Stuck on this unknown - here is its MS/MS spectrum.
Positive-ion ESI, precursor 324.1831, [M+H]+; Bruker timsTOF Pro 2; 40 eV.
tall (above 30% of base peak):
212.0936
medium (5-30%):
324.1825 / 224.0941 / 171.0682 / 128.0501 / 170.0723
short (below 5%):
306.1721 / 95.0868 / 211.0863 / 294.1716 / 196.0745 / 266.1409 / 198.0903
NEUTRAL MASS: 323.1746
PRECURSOR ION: C18H22N5O+
FRAGMENTS: 306.1721 C18H20N5+, 224.0941 C12H10N5+, 212.0936 C11H10N5+, 171.0682 C9H7N4+
NEUTRAL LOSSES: H2O (water) to 306.1721
FORMULA: C18H21N5O
RDBE: 11
GROUPS: alcohol; aniline nitrogen; benzene ring; piperidine; pyrimidine
SMILES: CC1CC(CO)CCN1c1cc(-c2ccccc2)nc2ncnn12
